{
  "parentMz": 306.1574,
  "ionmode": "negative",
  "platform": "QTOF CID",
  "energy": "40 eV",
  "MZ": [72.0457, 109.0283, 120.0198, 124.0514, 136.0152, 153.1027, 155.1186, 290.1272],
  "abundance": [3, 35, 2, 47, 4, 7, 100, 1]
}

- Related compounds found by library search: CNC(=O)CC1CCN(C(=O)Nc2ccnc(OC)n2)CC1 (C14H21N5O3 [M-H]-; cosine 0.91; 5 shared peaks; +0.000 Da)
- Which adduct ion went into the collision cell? [M-H]-
- Formula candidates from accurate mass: C14H21N5O3 (+0.8 ppm), C14H29NO2S2 (+2.3 ppm), C11H22FN5O4 (-2.9 ppm), C9H21F4N5O2 (+5.0 ppm); 14 CHNOPSFCl formulas within 10 ppm
- Top-ranked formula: C14H21N5O3
- Determine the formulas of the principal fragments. 155.1186 C8H15N2O-, 153.1027 C8H13N2O-, 136.0152 C5H2N3O2-, 124.0514 C5H6N3O-, 72.0457 C3H6NO-
- Resolved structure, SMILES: CNC(=O)CC1CCN(C(=O)Nc2cc(OC)ncn2)CC1
